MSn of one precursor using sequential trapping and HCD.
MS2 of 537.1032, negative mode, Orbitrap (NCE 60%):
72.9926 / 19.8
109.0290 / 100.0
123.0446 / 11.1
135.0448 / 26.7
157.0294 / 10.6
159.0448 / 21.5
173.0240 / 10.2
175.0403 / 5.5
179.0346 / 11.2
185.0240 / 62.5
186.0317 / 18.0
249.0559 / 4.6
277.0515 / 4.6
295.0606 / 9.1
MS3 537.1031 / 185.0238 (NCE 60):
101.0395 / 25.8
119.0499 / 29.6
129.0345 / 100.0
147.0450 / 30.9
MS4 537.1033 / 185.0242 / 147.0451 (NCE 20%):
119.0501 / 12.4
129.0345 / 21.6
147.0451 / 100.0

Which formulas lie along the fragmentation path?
C27H21O12-, minus C16H16O9 gives C11H5O3-
Question: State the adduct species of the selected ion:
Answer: [M-H]-
Question: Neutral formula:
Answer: C27H22O12
Question: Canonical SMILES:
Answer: O=C(C=Cc1ccc(O)c2c1C(C(=O)O)C(c1ccc(O)c(O)c1)O2)OC(Cc1ccc(O)c(O)c1)C(=O)O
Question: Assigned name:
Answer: Lithospermic acid
